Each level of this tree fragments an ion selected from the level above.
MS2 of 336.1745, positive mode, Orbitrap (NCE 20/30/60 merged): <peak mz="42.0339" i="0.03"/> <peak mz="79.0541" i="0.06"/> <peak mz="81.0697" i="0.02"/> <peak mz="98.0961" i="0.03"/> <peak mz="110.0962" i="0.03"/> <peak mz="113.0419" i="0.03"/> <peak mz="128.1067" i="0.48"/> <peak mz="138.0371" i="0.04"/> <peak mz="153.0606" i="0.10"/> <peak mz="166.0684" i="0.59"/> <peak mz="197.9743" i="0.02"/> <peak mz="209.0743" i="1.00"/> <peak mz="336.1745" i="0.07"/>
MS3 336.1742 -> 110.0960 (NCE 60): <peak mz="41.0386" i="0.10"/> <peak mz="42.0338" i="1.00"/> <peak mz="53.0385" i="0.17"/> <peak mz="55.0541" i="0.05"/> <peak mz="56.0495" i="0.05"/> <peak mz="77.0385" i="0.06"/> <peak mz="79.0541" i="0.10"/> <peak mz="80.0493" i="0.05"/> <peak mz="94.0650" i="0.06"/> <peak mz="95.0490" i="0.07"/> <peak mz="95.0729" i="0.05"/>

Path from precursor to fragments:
C17H26N3O2S+ -(C10H14N2O2S)-> C7H12N+
Which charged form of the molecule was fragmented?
[M+H]+
Neutral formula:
C17H25N3O2S
In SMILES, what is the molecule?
C12(CCO1)CCN(C(=O)NCCc1nc3c(s1)CCCC3)CC2
